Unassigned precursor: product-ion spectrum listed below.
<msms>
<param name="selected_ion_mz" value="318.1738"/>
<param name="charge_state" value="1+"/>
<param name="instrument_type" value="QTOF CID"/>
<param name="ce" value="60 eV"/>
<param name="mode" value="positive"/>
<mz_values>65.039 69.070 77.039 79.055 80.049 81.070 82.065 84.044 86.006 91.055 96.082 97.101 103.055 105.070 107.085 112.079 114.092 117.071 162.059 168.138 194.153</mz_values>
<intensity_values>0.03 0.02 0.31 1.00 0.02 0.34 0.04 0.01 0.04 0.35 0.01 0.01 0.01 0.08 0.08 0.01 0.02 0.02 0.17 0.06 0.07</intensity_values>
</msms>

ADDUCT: [M+H]+
FORMULA: C15H27NO4S
SMILES: COCCN(C(=O)CCC1CCCC1)C1CCS(=O)(=O)C1
